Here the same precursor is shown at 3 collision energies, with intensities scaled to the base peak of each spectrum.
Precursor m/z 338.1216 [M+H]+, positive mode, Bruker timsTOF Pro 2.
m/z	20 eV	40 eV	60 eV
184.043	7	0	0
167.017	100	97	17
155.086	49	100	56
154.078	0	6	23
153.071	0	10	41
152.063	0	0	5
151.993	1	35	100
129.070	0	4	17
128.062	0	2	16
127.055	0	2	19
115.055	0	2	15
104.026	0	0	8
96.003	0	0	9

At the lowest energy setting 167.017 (C8H7O2S+) is the base peak; at the highest, 151.993 (C7H4O2S+) is.
Q: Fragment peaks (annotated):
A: 167.017 C8H7O2S+; 155.086 C12H11+; 154.078 C12H10+; 153.071 C12H9+; 151.993 C7H4O2S+; 129.070 C10H9+; 128.062 C10H8+; 127.055 C10H7+
Q: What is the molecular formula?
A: C20H19NO2S
Q: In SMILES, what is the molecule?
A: CC(NC(=O)c1ccccc1S(C)=O)c1ccc2ccccc2c1
